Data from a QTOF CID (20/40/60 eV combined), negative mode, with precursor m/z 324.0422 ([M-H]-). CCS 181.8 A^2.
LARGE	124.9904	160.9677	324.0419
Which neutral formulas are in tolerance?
C13H13Cl2N5O (-0.7 ppm), C18H12ClNO3 (-3.4 ppm), C8H15ClF3N3O3S (+6.2 ppm), C16H11N3O3S (-8.1 ppm), C13H12ClN3O5 (+9.0 ppm); 85 CHNOPSFCl formulas within 10 ppm
Suggest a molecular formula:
C13H13Cl2N5O
What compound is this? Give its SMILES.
Cc1ncncc1C(=O)NCCNc1ncc(Cl)cc1Cl
